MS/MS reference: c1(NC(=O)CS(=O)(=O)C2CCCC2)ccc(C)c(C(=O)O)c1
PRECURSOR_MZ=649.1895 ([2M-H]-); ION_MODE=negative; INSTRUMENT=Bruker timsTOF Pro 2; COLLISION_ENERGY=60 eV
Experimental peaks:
[176.036(1.00)(C9H6NO3-) 132.045(0.99)(C8H6NO-) 78.986(0.63)(CH3O2S-) 173.028(0.63)(C7H9O3S-) 147.049(0.57)(C6H11O2S-) 133.033(0.33)(C5H9O2S-) 324.092(0.19)(C15H18NO5S-) 106.067(0.04)(C7H8N-)]
